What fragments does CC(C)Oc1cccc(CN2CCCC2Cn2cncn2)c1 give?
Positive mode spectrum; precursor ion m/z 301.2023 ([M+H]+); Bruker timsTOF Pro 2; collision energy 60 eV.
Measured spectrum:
77.0393:457 79.0551:157 84.0812:29 107.0498:999
Collision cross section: 174.6
